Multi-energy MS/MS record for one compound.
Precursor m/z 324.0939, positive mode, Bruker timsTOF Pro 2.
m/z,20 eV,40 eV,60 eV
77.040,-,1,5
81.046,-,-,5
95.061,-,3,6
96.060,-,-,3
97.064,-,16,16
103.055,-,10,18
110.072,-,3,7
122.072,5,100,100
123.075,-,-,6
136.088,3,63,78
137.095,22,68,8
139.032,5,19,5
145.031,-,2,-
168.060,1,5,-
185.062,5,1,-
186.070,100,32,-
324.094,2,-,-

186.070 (C7H12N3OS+) rules the low-energy spectrum, and 122.072 (C6H8N3+) rules the high-energy one.
{"adduct": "[M+H]+", "formula": "C15H18ClN3OS", "smiles": "c1(CS(=O)C(C)c2ccc(Cl)cc2)nnc(C)n1C1CC1"}
